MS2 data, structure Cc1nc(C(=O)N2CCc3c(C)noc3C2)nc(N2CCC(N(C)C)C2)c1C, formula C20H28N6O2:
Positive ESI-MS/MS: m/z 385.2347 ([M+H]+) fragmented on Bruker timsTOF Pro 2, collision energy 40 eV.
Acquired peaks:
+++ [>30%]	122.060 [C7H8NO+] 174.103 [C10H12N3+] 204.137 219.161 [C12H19N4+]
++ [5-30%]	176.117 [C10H14N3+] 191.130 [C10H15N4+] 203.130 [C11H15N4+] 231.125 [C12H15N4O+] 312.166 340.178 [C18H22N5O2+] 357.221 385.236 [C20H29N6O2+]
